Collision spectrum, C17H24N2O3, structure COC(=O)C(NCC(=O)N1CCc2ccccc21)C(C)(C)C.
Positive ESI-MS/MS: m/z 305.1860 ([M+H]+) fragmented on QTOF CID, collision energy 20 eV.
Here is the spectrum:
strong (> 30 %): m/z 158.1181 245.1651
medium (5–30 %): m/z 120.0811 130.1230 305.1861
CCS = 177.7
